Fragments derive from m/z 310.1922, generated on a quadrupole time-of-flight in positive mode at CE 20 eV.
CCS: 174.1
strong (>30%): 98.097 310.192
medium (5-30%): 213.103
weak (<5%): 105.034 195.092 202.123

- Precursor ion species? [M+H]+
- exact_mass_neutral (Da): 309.1841
- Give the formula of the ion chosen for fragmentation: C19H24N3O+
- Formula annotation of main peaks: 213.103 C13H13N2O+; 202.123 C13H16NO+; 98.097 C6H12N+
- Which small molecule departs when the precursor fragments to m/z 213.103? C6H11N
- Neutral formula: C19H23N3O
- Structural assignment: O=C(c1ccccc1)N(Cc1ccccn1)C1CCCNCC1
